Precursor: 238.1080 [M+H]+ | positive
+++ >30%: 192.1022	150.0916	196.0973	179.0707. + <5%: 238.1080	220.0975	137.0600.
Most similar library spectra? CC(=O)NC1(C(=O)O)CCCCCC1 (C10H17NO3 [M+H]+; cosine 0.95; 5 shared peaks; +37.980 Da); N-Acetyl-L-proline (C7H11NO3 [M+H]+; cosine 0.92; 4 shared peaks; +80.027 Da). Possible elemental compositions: C9H16FNO5 (-2.2 ppm), C12H15NO4 (+2.6 ppm), C13H11N5 (-3.0 ppm), C10H17F2NOS (+3.5 ppm). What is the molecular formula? C12H15NO4. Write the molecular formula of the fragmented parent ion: C12H16NO4+. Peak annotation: 196.0973 C10H14NO3+, 192.1022 C11H14NO2+, 179.0707 C10H11O3+, 150.0916 C9H12NO+. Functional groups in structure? carboxylic acid, amide, methoxy, benzene ring. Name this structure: 2-acetamido-3-(4-methoxyphenyl)propanoic Acid. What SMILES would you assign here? c1cc(OC)ccc1CC(NC(C)=O)C(=O)O. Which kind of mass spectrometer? Orbitrap ID-X. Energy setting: NCE 15%.
